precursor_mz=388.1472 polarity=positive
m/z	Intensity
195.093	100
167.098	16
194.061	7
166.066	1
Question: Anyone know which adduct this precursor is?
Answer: [M+H]+
Question: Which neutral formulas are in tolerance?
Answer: C12H21ClF3N7O2 (+0.5 ppm), C15H22F5N3OS (-1.2 ppm), C20H19F2N3O3 (+1.2 ppm), C10H26ClN9OS2 (+2.3 ppm); 55 CHNOPSFCl formulas within 5 ppm
Question: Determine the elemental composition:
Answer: C20H19F2N3O3
Question: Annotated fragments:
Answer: 195.093 C10H12FN2O+; 194.061 C10H9FNO2+; 167.098 C9H12FN2+
Question: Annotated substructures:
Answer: amide; lactam; benzene ring; piperazine; aryl fluoride
Question: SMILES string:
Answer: O=C(Cc1cccc(F)c1)NCC(=O)N1CCNC(=O)C1c1ccccc1F
Question: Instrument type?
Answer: Orbitrap ID-X
Question: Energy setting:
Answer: NCE 15%
